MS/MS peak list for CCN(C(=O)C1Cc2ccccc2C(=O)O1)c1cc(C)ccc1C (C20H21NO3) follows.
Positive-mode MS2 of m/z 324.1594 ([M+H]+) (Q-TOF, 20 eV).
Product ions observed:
324.1594	42	C20H22NO3+
306.1488	88	C20H20NO2+
278.1542	30	C19H20NO+
250.1589	22	C18H20N+
188.1078	5	C12H14NO+
176.1075	100	C11H14NO+
150.1282	7	C10H16N+
148.0761	25	C9H10NO+
Ion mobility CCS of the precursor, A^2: 175.1
